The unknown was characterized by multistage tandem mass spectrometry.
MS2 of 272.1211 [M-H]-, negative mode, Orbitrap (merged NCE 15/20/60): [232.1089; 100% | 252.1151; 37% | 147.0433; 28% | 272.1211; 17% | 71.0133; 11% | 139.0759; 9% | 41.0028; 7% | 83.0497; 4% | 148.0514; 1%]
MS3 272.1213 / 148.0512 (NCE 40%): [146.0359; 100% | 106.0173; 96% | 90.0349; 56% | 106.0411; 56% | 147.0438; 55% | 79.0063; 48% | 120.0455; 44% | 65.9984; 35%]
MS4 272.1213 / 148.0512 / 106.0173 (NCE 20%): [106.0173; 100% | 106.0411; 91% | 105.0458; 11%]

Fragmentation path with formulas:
C12H16F2N3O2-, minus C5H10F2O gives C7H6N3O-, minus C2H4N gives C5H2N2O-
- Give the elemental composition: C12H17F2N3O2
- Connectivity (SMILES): Cc1[nH]nc(C(F)F)c1NC(=O)CC1CCOCC1
